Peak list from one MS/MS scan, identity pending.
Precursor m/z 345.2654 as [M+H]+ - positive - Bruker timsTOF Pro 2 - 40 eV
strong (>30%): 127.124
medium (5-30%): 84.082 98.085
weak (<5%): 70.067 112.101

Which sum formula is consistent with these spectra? C20H32N4O. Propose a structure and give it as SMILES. Cc1ccc(NC2CCN(C(=O)C(C)N3CCN(C)CC3)CC2)cc1.
